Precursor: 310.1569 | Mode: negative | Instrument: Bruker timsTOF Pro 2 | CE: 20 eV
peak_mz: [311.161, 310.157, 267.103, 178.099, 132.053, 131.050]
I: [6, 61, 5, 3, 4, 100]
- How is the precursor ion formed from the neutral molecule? [M-H]-
- Give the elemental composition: C18H21N3O2
- Molecular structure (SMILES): Cc1cccc2c(C(=O)NC(c3cnn(C)c3)C(C)C)coc12
- Assigned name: 7-methyl-N-[2-methyl-1-(1-methyl-1H-pyrazol-4-yl)propyl]-1-benzofuran-3-carboxamide
